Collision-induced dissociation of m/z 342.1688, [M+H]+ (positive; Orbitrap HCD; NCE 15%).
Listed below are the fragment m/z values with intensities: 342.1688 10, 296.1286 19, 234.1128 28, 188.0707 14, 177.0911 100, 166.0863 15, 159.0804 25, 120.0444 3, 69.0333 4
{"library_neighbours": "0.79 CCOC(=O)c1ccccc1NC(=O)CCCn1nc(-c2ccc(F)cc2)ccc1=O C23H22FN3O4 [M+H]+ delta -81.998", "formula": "C20H23NO4", "fragments": "296.1286 C18H18NO3+; 234.1128 C13H16NO3+; 188.0707 C11H10NO2+; 177.0911 C11H13O2+; 166.0863 C9H12NO2+; 159.0804 C11H11O+; 69.0333 C4H5O+", "neutral_losses": "C2H6O (ethanol) to 296.1286", "smiles": "CCOC(=O)c1ccccc1NC(=O)CCCOc1ccccc1C"}
